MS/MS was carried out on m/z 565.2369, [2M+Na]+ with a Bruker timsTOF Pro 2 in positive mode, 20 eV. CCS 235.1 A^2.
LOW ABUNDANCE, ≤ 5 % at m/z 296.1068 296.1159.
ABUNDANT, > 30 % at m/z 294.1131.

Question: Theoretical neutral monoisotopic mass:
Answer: 271.1242
Question: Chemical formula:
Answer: C13H21NO3S
Question: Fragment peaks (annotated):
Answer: 294.1131 C13H21NNaO3S+
